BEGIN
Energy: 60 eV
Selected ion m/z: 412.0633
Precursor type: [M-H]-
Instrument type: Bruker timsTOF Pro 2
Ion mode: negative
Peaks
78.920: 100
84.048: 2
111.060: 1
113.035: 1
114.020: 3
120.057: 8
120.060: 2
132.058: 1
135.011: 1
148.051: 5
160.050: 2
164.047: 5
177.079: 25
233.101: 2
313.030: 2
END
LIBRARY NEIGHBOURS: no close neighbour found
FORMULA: C15H20BrN5O4
FRAGMENTS: 78.920 Br-
SMILES: CC(=O)NCC(=O)NCC(=O)Nc1cnc(N2CCOCC2)c(Br)c1
